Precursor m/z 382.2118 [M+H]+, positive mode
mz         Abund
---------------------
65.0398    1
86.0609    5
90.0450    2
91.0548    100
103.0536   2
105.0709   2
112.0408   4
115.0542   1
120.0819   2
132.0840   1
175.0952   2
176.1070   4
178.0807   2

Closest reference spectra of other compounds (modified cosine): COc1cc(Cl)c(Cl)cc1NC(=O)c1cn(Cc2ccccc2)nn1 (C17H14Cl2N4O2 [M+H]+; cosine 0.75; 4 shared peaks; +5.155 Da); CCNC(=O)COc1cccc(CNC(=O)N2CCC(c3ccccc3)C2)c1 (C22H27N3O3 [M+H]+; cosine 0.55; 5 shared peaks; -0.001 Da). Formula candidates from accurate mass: C22H27N3O3 (-1.9 ppm), C12H28FN9O2S (-6.7 ppm), C21H32ClNO3 (-6.7 ppm), C15H29F2N5O2S (+9.2 ppm); 50 CHNOPSFCl formulas within 10 ppm. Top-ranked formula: C22H27N3O3. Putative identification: 2-[(4-benzylmorpholin-2-yl)formamido]-N-(2-phenylethyl)acetamide. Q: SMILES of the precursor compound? O=C(CNC(=O)C1CN(Cc2ccccc2)CCO1)NCCc1ccccc1. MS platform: Bruker timsTOF Pro 2. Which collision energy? 60 eV. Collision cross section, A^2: 192.1.
